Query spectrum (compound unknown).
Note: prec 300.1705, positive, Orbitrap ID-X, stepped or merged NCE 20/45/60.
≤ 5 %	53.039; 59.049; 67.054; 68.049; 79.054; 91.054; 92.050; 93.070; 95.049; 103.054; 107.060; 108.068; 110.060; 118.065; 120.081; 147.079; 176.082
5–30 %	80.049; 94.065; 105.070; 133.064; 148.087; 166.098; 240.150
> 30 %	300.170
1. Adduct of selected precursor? [M+H]+
2. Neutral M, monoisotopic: 299.1634
3. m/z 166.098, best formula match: C8H12N3O+
4. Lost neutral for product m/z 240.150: C2H4O2
5. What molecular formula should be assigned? C17H21N3O2
6. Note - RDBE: 9
7. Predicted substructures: ester, methoxy, benzene ring
8. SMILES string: COC(=O)C1CCc2nnc(Cc3ccccc3C)n2CC1
